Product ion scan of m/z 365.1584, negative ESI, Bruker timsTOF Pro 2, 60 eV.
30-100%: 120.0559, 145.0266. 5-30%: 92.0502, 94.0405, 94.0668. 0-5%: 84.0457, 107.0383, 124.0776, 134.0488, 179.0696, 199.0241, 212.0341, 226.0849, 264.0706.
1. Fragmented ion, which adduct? [M-H]-
2. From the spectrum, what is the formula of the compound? C18H21F3N4O
3. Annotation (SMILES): CCCC(NC(=O)C1CCc2[nH]nnc2C1)c1cccc(C(F)(F)F)c1
